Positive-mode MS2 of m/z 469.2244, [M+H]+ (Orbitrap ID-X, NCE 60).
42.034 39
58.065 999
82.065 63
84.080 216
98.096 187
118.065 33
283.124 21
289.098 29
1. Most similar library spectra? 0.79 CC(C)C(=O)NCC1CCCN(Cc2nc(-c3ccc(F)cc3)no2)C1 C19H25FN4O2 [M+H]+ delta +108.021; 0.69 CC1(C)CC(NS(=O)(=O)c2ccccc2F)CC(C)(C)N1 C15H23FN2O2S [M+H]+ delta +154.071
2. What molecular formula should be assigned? C28H28N4O3
3. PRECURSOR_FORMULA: C28H29N4O3+
4. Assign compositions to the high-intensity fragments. 58.065 C3H8N+; 42.034 C2H4N+
5. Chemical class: Phenylpropanoids and polyketides > Macrolactams
6. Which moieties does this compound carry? imide, tertiary amine, benzene ring, indole
7. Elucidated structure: CN(C)CC1CCn2cc(c3ccccc32)C2=C(C(=O)NC2=O)c2cn(c3ccccc23)CCO1
8. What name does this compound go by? Ruboxistaurin
